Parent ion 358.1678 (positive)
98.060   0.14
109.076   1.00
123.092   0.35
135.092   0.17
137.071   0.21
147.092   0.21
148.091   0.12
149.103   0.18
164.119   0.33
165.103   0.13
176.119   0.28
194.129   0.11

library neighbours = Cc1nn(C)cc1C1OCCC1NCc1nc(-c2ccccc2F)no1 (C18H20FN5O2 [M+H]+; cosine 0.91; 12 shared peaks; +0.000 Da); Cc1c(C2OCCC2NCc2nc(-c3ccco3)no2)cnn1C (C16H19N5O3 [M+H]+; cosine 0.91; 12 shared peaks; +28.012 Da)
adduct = [M+H]+
candidate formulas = C10H22ClF2N9O (+0.4 ppm), C18H20FN5O2 (+1.2 ppm), C17H27NO5S (-1.3 ppm), C18H28FNOS2 (+2.5 ppm), C18H25F2NO2S (+8.7 ppm); 52 CHNOPSFCl formulas within 10 ppm
formula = C18H20FN5O2
smiles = Cc1nn(C)cc1C1OCCC1NCc1nc(-c2ccc(F)cc2)no1
instrument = Bruker timsTOF Pro 2
collision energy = 40 eV
ccs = 176.6
